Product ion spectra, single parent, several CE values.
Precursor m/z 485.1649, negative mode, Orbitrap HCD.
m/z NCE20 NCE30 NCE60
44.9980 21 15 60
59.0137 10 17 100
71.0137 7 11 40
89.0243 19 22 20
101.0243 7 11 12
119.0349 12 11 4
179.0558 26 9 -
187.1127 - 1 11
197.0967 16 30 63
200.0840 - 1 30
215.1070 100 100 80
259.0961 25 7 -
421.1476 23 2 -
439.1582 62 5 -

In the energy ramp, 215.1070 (C14H15O2-) starts as the base peak and 59.0137 (C2H3O2-) ends as it.
Q: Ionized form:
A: [M+HCOO]-
Q: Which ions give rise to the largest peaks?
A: 439.1582 C21H27O10-, 421.1476 C21H25O9-, 259.0961 C15H15O4-, 215.1070 C14H15O2-, 200.0840 C13H12O2-, 197.0967 C14H13O-, 187.1127 C13H15O-, 179.0558 C6H11O6-
Q: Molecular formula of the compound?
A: C21H28O10
Q: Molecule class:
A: Organic oxygen compounds > Organooxygen compounds > Carbohydrates and carbohydrate conjugates
Q: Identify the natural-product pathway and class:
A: Terpenoids > Sesquiterpenoids > Guaiane sesquiterpenoids
Q: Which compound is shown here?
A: Cichorioside B
Q: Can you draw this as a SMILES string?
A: C1(O)CC(C)=C2C(=O)C=C(COC3OC(CO)C(O)C(O)C3O)C2C2OC(=O)C(C)C12
Q: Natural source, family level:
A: Asteraceae
